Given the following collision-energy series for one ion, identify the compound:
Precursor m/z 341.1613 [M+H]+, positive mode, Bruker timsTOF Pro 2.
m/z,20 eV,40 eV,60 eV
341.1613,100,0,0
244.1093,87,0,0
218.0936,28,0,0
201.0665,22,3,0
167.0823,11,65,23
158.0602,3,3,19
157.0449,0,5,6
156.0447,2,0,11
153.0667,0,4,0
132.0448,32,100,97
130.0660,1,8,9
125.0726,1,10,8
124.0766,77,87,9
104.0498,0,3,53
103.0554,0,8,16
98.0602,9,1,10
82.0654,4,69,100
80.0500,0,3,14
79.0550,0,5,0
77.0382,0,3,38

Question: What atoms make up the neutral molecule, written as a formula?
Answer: C18H20N4O3
Question: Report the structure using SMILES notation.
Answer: N(C(=O)N1CC(Oc2ccc(C#N)cc2)C1)C(C)c1c(C)noc1C
